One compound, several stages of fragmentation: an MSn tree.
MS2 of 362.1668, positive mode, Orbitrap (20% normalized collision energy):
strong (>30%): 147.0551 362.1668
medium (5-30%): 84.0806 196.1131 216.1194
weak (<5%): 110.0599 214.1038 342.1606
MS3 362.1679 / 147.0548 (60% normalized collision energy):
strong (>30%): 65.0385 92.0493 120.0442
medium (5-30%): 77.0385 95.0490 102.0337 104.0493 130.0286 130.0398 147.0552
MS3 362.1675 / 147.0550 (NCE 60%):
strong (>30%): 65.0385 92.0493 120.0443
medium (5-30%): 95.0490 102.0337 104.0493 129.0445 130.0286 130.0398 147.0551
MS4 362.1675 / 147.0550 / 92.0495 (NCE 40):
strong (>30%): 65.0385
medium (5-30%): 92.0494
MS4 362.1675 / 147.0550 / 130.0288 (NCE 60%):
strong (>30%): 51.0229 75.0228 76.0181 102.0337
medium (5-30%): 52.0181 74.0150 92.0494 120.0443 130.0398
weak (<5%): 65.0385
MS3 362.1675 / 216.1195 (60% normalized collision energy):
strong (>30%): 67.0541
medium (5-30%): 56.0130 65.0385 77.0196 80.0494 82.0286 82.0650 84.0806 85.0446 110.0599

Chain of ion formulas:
C19H22F2N3O2+, minus C11H15F2NO gives C8H7N2O+, minus C2HNO gives C6H6N+
C19H22F2N3O2+, minus C11H15F2NO gives C8H7N2O+, minus H3N gives C8H4NO+
C19H22F2N3O2+, minus C8H6N2O gives C11H16F2NO+
- PRECURSOR_TYPE: [M+H]+
- Which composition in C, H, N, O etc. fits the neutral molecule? C19H21F2N3O2
- What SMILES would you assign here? O=C(CC1CC(F)(F)C1)N1CCC(n2cnc3ccccc3c2=O)CC1
